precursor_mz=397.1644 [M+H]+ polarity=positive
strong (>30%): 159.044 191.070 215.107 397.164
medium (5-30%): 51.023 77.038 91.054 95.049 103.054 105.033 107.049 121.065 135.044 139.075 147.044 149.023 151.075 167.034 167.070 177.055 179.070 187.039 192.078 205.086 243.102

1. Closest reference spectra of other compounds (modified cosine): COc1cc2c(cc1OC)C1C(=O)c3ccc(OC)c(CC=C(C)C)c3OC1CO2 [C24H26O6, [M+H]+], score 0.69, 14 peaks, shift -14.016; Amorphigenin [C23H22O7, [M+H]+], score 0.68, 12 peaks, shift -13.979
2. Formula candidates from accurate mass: C23H24O6 (-0.4 ppm), C19H28F4S2 (+0.7 ppm), C16H27ClF2N4OS (+2.3 ppm), C15H29Cl2F3N2O2 (+3.3 ppm), C16H22ClFN8O (-4.5 ppm); 60 CHNOPSFCl formulas within 5 ppm
3. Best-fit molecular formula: C23H24O6
4. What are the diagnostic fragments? 77.038 = phenyl
5. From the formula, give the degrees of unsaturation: 12
6. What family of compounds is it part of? Phenylpropanoids and polyketides / Isoflavonoids
7. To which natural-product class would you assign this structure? Shikimates and Phenylpropanoids > Isoflavonoids > Rotenoids
8. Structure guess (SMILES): COc1cc2c(cc1OC)C1C(=O)c3ccc4c(c3OC1CO2)CC(C(C)C)O4
9. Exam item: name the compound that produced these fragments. Dihydrorotenone
10. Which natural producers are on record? Tephrosia candida
11. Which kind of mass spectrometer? Orbitrap ID-X, MSn scans merged into one pseudo-MS2
12. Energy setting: NCE 20/30/40/45/60 merged
